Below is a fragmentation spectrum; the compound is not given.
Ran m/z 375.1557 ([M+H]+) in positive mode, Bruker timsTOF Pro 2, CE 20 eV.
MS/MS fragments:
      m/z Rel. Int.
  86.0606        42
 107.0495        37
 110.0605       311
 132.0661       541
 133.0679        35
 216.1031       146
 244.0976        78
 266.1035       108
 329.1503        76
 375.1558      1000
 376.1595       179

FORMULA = C19H22N2O6
SMILES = Cc1noc(C)c1COc1ccc(CC(=O)N2CCOC(C(=O)O)C2)cc1
